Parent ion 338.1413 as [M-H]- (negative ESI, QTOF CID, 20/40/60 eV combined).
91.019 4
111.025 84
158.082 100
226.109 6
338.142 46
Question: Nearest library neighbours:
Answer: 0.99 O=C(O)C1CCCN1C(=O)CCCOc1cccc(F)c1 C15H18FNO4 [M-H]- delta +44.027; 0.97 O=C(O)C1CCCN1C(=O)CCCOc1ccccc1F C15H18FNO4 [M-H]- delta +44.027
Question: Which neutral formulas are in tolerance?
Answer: C17H22FNO5 (+1.1 ppm), C17H25NO4S (-5.5 ppm), C10H23Cl2N9 (+9.5 ppm); 46 CHNOPSFCl formulas within 10 ppm
Question: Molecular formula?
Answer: C17H22FNO5
Question: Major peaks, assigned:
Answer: 226.109 C11H16NO4-, 158.082 C7H12NO3-, 111.025 C6H4FO-, 91.019 C6H3O-
Question: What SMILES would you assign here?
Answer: O=C(O)CN(C(=O)CCCOc1ccccc1F)C1CCOCC1
